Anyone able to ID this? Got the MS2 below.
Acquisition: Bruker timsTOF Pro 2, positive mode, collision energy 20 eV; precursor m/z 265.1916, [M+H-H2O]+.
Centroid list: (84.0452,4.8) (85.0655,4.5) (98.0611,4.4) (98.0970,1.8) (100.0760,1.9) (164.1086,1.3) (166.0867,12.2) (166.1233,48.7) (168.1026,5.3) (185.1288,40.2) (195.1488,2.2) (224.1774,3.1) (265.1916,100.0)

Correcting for [M+H-H2O]+, the parent compound comes out at 265.1916 + 17.0033 = 282.1949 Da.
Exam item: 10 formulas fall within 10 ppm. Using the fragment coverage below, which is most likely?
C8H26N8OS -0.5 ppm, 48%
C15H26N2O3 +1.9 ppm, 96%
C9H27N6O2P +5.6 ppm, 83%
C8H23FN8O2 +7.4 ppm, 49%
Preferred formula C15H26N2O3 -- +1.9 ppm, RDBE 4, strongest fragment support.
Product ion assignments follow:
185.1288 C9H17N2O2+, loss of C6H8
168.1026 C9H14NO2+, loss of C6H11N
166.1233 C10H16NO+, loss of C5H9NO
166.0867 C9H12NO2+, loss of C6H13N
84.0452 C4H6NO+, loss of C11H19NO
Substructure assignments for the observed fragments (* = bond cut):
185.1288 *NC1CCC(=O)NC1C1CCCO1
168.1026 *C1CCC(=O)NC1C1CCCO1
166.0867 *C1CCC(=O)NC1C1CCCO1
Compound: O=C1CCC(NCC2(O)CCCC2)C(C2CCCO2)N1; Formula: C15H26N2O3
